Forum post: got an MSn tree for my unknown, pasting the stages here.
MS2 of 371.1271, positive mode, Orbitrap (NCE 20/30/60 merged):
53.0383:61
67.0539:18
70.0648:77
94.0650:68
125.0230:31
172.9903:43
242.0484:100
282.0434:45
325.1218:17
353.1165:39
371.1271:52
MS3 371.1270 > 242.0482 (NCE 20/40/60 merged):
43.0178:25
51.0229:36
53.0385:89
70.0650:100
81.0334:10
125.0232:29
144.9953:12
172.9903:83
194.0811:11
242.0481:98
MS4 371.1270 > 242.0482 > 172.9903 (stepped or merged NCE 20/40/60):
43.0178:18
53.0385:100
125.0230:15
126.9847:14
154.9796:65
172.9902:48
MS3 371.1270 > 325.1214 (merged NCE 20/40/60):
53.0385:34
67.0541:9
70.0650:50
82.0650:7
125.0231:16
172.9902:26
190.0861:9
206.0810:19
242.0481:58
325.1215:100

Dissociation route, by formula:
C16H23N2O6S+ -(C6H11NO2)-> C10H12NO4S+ -(C4H7N)-> C6H5O4S+
C16H23N2O6S+ -(CH2O2)-> C15H21N2O4S+
adduct	[M+H]+
formula	C16H22N2O6S
smiles	Cc1oc(C(=O)N2CCCC(C(=O)O)C2)cc1S(=O)(=O)N1CCCC1
